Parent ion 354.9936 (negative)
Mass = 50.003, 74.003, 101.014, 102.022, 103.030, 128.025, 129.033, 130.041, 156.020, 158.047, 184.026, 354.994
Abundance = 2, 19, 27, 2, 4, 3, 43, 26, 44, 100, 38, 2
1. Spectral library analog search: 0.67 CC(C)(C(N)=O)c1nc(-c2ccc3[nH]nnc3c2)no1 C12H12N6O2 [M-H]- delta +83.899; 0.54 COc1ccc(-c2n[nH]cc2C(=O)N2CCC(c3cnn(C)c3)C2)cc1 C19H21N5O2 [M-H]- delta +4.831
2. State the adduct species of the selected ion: [M-H]-
3. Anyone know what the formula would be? C14H9BrN6O
4. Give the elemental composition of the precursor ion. C14H8BrN6O-
5. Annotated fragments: 184.026 C8H2N5O-, 158.047 C7H4N5-, 128.025 C7H2N3-, 103.030 C6H3N2-, 101.014 C6HN2-
6. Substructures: nitrile; urea; benzene ring; aryl bromide
7. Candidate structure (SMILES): N#Cc1ccc(NC(=O)Nc2ccccc2Br)c2n[nH]nc12
8. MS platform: Orbitrap ID-X, MSn scans merged into one pseudo-MS2
9. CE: stepped or merged NCE 15/20/40/60
